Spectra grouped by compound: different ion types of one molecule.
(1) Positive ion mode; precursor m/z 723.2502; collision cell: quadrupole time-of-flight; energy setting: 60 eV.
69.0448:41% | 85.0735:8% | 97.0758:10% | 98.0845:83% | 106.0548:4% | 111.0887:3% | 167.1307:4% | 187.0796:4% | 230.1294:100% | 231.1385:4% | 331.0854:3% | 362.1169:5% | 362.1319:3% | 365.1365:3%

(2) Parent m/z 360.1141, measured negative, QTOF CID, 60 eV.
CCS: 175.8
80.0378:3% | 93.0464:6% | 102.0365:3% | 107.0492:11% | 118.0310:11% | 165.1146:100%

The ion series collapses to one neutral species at 361.1215 from 723.2502 as [2M+H]+; 361.1214 from 360.1141 as [M-H]-.
FORMULA: C16H19N5O3S
FRAGMENTS: from the [2M+H]+ precursor, 167.1307 C8H15N4+; 106.0548 C3H10N2S+; 98.0845 C5H10N2+; 97.0758 C5H9N2+; 69.0448 C3H5N2+
SMILES: CN1CCN(S(=O)(=O)Cc2noc3ccccc23)CC1c1ncc[nH]1
